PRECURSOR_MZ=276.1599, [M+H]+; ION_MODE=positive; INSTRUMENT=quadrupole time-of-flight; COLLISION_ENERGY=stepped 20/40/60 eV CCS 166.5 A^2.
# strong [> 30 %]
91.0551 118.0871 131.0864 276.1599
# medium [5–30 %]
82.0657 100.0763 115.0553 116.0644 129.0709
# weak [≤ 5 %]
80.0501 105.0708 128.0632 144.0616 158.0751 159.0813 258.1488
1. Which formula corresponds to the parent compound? C16H21NO3
2. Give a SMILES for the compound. Cc1ccc(C=CCC(=O)N2CC(O)CC2CO)cc1
3. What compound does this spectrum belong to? 1-[(2S,4R)-4-hydroxy-2-(hydroxymethyl)pyrrolidin-1-yl]-4-(4-methylphenyl)but-3-en-1-one
